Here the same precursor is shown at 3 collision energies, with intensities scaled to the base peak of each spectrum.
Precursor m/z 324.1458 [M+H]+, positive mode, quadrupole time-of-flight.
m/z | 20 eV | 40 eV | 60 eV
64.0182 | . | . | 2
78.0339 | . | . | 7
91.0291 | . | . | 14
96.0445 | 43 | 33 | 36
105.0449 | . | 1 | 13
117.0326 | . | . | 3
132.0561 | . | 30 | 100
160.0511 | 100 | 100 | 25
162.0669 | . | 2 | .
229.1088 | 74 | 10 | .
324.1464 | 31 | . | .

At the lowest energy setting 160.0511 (C8H6N3O+) is the base peak; at the highest, 132.0561 (C7H6N3+) is.
1. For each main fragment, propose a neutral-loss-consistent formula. 229.1088 C12H13N4O+, 160.0511 C8H6N3O+, 132.0561 C7H6N3+, 105.0449 C6H5N2+, 96.0445 C5H6NO+
2. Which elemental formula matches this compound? C17H17N5O2
3. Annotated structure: Cn1cnc2cc(C(=O)N3CCC(Oc4ccncc4)C3)cnc21
